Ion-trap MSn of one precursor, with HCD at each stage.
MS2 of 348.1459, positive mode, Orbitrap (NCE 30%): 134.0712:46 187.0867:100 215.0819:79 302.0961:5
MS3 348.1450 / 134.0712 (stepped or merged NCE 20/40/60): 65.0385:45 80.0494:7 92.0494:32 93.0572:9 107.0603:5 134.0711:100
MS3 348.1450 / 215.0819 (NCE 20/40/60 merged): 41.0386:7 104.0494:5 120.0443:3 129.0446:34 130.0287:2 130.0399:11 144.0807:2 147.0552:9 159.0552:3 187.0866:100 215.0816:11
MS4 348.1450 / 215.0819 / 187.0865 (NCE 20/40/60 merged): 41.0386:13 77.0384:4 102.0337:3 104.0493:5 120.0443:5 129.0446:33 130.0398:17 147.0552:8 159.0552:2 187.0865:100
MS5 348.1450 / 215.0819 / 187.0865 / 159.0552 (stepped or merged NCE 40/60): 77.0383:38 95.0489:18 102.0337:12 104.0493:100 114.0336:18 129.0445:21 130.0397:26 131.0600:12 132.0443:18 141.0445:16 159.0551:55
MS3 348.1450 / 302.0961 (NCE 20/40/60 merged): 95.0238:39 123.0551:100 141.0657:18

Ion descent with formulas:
C19H18N5O2+, minus C12H10N2O2 gives C7H8N3+
C19H18N5O2+, minus C7H7N3 gives C12H11N2O2+, minus CO gives C11H11N2O+, minus C2H4 gives C9H7N2O+
Adduct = [M+H]+
Formula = C19H17N5O2
Smiles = CCC(C(=O)Nc1nc2ccccc2[nH]1)n1cnc2ccccc2c1=O
